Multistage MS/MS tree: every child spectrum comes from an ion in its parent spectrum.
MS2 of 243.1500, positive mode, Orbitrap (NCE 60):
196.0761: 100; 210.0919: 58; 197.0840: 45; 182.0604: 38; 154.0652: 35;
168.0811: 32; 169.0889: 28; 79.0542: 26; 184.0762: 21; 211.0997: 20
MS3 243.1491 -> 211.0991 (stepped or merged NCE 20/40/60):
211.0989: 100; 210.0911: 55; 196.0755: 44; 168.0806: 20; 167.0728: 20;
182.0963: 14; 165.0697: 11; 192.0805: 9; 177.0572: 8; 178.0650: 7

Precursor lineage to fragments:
C15H19N2O+ -(CH6N)-> C14H13NO+
Which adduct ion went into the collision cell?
[M+H]+
Which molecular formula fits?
C15H18N2O
What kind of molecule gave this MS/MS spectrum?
Quinolones and derivatives
Biosynthetic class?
Alkaloids / Pseudoalkaloids
Proposed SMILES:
c1cc2c([nH]c1=O)CC1C=C(C)CC2(N)C1=CC
Name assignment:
Huperzine A
